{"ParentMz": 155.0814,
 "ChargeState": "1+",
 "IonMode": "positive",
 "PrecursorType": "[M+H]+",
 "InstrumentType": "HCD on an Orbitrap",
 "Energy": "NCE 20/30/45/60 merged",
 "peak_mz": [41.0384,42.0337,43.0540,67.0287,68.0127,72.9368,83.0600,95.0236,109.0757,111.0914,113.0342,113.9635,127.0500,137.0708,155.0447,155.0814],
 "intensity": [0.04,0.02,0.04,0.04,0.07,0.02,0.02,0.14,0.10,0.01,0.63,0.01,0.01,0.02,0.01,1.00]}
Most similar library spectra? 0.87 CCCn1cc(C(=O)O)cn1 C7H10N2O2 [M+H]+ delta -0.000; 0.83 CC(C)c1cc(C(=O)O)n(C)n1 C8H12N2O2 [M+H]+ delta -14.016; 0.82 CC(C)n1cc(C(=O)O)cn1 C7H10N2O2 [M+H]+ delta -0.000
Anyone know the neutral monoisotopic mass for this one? 154.0742
Top-ranked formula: C7H10N2O2
Assign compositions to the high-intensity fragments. 113.0342 C4H5N2O2+; 109.0757 C6H9N2+; 95.0236 C4H3N2O+
Which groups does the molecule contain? carboxylic acid, imidazole
Identify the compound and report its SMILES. O=C(O)c1cn(C(C)C)cn1
